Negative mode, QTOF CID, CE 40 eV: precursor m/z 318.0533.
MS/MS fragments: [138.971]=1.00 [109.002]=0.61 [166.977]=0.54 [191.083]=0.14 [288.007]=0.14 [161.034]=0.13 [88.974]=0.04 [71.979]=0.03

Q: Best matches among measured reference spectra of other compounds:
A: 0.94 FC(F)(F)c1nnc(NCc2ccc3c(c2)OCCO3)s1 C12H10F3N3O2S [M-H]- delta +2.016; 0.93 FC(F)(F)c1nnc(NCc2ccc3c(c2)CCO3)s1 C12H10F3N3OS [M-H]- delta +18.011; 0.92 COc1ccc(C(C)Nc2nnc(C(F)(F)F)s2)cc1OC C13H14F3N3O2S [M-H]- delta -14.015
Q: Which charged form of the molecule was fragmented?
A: [M-H]-
Q: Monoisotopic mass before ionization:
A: 319.0602
Q: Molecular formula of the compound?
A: C12H12F3N3O2S
Q: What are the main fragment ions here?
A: 288.007 C10H5F3N3O2S-
Q: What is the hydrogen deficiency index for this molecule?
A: 7
Q: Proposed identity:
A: N-[(2,3-dimethoxyphenyl)methyl]-5-(trifluoromethyl)-1,3,4-thiadiazol-2-amine
Q: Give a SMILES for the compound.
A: COc1cccc(CNc2nnc(C(F)(F)F)s2)c1OC
